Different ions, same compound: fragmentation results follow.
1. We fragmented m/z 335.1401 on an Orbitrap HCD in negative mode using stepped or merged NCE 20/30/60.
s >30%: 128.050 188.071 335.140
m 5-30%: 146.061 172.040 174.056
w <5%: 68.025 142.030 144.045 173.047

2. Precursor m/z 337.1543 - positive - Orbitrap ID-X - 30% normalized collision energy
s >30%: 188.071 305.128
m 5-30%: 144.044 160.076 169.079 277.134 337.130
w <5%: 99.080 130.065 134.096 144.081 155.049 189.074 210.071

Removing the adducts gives 336.1474 from 335.1401 as [M-H]-; 336.1470 from 337.1543 as [M+H]+.
Suggest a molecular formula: C20H20N2O3. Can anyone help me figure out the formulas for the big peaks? from the [M-H]- precursor, 188.071 C11H10NO2-; 174.056 C10H8NO2-; 172.040 C10H6NO2-; 146.061 C9H8NO-; 128.050 C9H6N-. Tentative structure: COC(=O)c1cn(CC(=O)Nc2cccc(C)c2C)c2ccccc12.
